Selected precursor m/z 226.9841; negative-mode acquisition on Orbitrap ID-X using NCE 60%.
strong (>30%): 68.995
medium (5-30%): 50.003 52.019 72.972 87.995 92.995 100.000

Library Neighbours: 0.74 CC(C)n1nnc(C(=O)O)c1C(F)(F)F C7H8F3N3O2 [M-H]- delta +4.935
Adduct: [M-H]-
Candidate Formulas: C6H4ClF3N2O2 (+0.2 ppm), C11H7Cl2F (+2.2 ppm), C6H6F2O5S (+4.3 ppm), C9H6ClFN2S (-4.6 ppm); 10 CHNOPSFCl formulas within 5 ppm
Formula: C6H4ClF3N2O2
Groups: carboxylic acid, pyrazole, trifluoromethyl, aryl chloride
Smiles: Cn1nc(C(=O)O)c(Cl)c1C(F)(F)F
